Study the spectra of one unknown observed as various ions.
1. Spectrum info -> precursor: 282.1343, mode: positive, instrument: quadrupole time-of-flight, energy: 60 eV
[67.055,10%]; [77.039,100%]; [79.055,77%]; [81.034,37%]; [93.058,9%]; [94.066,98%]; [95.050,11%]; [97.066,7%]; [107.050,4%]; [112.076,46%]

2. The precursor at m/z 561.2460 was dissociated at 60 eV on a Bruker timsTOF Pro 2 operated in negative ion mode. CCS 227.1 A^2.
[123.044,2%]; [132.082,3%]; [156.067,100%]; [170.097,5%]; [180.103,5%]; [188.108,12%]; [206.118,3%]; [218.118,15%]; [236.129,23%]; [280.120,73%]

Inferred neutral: 281.1270 from 282.1343 as [M+H]+, 281.1266 from 561.2460 as [2M-H]-
- What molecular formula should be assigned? C14H19NO5
- Assigned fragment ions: from the [M+H]+ precursor, 112.076 C6H10NO+, 94.066 C6H8N+, 81.034 C5H5O+, 79.055 C6H7+, 77.039 C6H5+
- Propose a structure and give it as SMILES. C(=O)(O)C1CC2OCCC2N1C(=O)C1CC2CCC1O2
